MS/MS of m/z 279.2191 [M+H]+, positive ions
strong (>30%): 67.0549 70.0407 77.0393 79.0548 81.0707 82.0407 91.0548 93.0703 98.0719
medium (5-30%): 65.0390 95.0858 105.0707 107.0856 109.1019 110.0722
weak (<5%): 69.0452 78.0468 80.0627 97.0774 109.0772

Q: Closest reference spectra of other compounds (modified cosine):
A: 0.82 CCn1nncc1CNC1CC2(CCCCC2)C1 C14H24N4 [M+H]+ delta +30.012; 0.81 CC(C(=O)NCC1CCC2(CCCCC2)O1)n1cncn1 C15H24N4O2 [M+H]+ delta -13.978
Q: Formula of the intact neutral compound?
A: C15H26N4O
Q: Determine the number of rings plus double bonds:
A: 5
Q: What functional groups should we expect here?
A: secondary amine
Q: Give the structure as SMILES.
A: CCn1nncc1CNC1CCC2(CCOCC2)CC1
Q: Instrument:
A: Bruker timsTOF Pro 2
Q: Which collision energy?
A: 60 eV
